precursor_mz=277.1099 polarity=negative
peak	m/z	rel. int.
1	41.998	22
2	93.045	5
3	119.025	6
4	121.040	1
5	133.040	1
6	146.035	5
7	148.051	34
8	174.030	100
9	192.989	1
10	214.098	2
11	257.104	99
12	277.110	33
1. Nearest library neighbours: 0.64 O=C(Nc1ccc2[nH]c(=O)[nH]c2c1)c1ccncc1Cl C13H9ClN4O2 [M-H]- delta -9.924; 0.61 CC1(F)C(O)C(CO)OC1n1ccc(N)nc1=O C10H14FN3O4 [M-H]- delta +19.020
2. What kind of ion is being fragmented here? [M-H]-
3. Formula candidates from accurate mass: C10H19ClF4N2 (-0.4 ppm), C8H16ClFN8 (+0.5 ppm), C16H14N4O (+1.5 ppm), C13H15FN4O2 (-2.6 ppm), C8H18N6O3S (+3.8 ppm); 10 CHNOPSFCl formulas within 5 ppm
4. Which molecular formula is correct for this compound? C13H15FN4O2
5. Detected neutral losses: FH (hydrogen fluoride) to 257.104
6. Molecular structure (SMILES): O=C1NCc2cc(NC(=O)N3CCCC(F)C3)cnc21
7. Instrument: Orbitrap ID-X
8. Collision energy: merged NCE 20/30/60
